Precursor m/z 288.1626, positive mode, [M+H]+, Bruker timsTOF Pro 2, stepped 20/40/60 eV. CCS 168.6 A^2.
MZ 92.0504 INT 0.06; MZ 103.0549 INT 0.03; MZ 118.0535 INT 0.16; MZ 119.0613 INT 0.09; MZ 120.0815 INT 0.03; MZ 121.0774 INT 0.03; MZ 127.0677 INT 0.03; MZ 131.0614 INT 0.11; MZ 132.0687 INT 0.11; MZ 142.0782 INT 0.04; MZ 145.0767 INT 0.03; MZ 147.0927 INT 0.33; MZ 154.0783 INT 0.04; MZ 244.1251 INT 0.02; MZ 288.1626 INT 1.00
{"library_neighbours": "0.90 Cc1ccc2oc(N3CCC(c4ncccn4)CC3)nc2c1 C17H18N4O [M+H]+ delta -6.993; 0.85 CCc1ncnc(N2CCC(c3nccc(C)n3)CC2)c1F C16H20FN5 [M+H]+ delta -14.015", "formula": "C15H18FN5", "groups": "piperidine; pyrimidine; aryl fluoride", "smiles": "Cc1nc(C)c(F)c(N2CCC(c3ccncn3)CC2)n1", "name": "5-fluoro-2,4-dimethyl-6-[4-(pyrimidin-4-yl)piperidin-1-yl]pyrimidine"}
